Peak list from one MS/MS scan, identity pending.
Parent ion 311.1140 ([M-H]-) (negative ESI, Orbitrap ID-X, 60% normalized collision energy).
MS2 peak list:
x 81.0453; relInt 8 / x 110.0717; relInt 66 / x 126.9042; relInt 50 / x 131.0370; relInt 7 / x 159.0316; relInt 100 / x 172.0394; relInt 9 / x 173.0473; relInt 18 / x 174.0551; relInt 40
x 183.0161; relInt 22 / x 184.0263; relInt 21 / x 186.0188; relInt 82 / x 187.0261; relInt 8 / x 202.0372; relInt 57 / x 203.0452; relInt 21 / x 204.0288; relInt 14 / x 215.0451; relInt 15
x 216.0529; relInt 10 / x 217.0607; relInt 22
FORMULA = C16H16N4O3
SMILES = COc1ccc2c(=O)c(C(=O)NCCc3cnc[nH]3)c[nH]c2c1
